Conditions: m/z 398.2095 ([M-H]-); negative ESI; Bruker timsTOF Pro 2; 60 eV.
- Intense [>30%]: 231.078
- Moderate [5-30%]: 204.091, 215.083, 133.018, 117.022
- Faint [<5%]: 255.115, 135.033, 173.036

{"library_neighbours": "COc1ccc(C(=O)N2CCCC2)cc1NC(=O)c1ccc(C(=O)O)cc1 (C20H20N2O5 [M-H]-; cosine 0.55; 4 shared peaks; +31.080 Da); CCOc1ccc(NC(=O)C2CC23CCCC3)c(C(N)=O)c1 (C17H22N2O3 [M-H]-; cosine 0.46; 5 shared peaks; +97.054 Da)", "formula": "C22H29N3O4", "fragments": "231.078 C12H11N2O3-; 215.083 C12H11N2O2-; 204.091 C11H12N2O2-; 133.018 C7H3NO2-; 117.022 C7H3NO-", "groups": "amide; lactam; methoxy; benzene ring; pyrrolidine", "smiles": "COc1ccc(C(=O)N2CCCC2)cc1NC(=O)C1CC(=O)N(C2CCCC2)C1"}
